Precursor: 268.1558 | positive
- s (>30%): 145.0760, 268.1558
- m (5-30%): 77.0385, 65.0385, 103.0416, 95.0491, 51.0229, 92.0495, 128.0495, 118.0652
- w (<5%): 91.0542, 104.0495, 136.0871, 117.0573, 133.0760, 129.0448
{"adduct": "[M+H]+", "candidate_formulas": "C15H17N5 (+0.5 ppm), C11H22FNO5 (+1.2 ppm), C12H26FNS2 (-2.0 ppm), C7H21N7O2S (+2.9 ppm), C12H18FN5O (-3.8 ppm)", "formula": "C15H17N5", "fragments": "145.0760 C9H9N2+; 128.0495 C9H6N+; 92.0495 C6H6N+; 77.0385 C6H5+", "smiles": "Cc1cc(C)nc(NCc2nc3ccccc3n2C)n1", "name": "4,6-dimethyl-N-[(1-methyl-1H-1,3-benzodiazol-2-yl)methyl]pyrimidin-2-amine", "instrument": "Orbitrap ID-X, MSn scans merged into one pseudo-MS2", "collision_energy": "NCE 15/20/30/40/60 merged"}
